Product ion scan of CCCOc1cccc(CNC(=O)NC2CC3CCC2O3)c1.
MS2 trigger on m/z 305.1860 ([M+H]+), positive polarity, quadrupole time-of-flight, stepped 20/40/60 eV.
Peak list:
305.1862 | 0.06
149.0966 | 0.09
114.0917 | 1.00
107.0495 | 0.10
97.0652 | 0.17
96.0813 | 0.10
79.0543 | 0.24
77.0386 | 0.12
72.0444 | 0.03
